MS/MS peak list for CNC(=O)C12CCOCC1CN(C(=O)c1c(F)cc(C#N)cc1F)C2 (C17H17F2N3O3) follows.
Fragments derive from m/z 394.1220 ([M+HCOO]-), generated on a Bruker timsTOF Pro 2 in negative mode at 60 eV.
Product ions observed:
peak	m/z	intensidad	asignación
1	118.0102	100	C7HFN-
2	138.0164	58	C7H2F2N-
3	98.0042	5
4	174.0221	2
